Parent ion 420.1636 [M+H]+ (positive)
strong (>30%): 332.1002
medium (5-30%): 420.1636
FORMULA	C20H20F3N5O2
FRAGMENTS	332.1002 C17H13F3N3O+
SMILES	CC(NCc1nc2ccc(Oc3cc(F)c(F)c(F)c3)nc2n1C1CCC1)C(N)=O
INSTRUMENT	Orbitrap ID-X
COLLISION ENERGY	NCE 20%
